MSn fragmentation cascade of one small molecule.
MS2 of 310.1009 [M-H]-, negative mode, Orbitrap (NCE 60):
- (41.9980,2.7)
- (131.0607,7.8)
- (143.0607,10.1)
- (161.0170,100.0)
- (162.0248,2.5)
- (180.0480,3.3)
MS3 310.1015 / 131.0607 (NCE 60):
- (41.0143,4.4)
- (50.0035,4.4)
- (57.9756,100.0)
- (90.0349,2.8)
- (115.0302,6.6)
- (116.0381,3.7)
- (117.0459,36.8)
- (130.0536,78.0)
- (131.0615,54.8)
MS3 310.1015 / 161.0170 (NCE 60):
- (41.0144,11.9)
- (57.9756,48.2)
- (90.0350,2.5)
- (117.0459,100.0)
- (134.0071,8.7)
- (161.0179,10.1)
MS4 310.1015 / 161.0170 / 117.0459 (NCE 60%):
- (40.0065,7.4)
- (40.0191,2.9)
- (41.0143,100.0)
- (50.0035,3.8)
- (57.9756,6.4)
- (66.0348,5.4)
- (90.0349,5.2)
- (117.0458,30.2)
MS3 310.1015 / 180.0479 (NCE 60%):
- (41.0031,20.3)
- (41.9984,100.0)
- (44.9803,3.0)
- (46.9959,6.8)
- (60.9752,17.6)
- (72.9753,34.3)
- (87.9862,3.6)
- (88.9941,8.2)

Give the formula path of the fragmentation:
C17H16N3OS-, minus C9H9NOS gives C8H7N2-
C17H16N3OS-, minus C9H11NO gives C8H5N2S-, minus CS gives C7H5N2-
C17H16N3OS-, minus C8H6N2 gives C9H10NOS-
- Which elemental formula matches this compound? C17H17N3OS
- SMILES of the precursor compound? O=C(CSCc1nc2ccccc2[nH]1)NCc1ccccc1
